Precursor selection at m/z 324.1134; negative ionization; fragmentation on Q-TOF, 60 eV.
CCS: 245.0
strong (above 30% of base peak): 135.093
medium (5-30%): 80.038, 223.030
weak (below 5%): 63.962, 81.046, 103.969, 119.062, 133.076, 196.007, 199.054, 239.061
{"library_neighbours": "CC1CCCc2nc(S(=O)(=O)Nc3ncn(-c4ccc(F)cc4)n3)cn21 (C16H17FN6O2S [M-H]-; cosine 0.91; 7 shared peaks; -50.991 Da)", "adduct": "[M-H]-", "formula": "C13H19N5O3S", "groups": "sulfonamide, imidazole", "smiles": "CC(C)c1nc(NS(=O)(=O)c2cn3c(n2)CCCC3C)no1"}
